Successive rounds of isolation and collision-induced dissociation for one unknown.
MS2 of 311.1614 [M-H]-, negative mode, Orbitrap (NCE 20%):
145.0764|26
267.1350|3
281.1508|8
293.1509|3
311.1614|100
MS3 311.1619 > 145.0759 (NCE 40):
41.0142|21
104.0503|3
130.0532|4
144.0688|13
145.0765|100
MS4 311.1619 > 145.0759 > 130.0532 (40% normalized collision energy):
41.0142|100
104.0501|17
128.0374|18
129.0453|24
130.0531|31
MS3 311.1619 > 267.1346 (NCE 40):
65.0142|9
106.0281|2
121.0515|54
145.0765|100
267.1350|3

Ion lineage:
C16H19N6O- -(C2H4O)-> C14H15N6-
Which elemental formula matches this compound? C16H20N6O
Compound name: 2-((6-((3,5-dimethylphenyl)amino)-1-methyl-1H-pyrazolo[3,4-d]pyrimidin-4-yl)amino)ethanol
Proposed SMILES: Cc1cc(C)cc(Nc2nc(NCCO)c3cnn(C)c3n2)c1
